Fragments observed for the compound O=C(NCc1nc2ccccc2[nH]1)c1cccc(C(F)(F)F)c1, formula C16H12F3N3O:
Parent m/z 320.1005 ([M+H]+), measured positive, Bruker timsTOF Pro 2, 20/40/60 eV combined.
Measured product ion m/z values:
77.0402;3
104.0506;8
131.0615;78
145.0268;40 = C7H4F3+
173.0227;39 = C8H4F3O+
303.0751;2 = C16H10F3N2O+
320.1014;100 = C16H13F3N3O+
